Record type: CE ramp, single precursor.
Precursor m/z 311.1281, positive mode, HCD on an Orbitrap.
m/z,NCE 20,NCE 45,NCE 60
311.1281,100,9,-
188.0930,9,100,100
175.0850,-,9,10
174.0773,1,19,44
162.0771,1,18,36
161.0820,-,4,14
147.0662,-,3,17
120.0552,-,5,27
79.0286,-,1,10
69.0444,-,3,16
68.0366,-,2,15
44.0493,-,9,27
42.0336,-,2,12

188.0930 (C9H10N5+) becomes the base peak at high energy, while 311.1281 (C12H19N6O2S+) holds that role at low energy.
ADDUCT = [M+H]+
FRAGMENTS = 188.0930 C9H10N5+, 174.0773 C8H8N5+, 162.0771 C7H8N5+, 147.0662 C7H7N4+, 120.0552 C6H6N3+, 79.0286 C4H3N2+, 69.0444 C3H5N2+, 68.0366 C3H4N2+
FORMULA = C12H18N6O2S
SMILES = c1ccnn1-c1ccc(NCCNS(=O)(=O)CCC)nn1
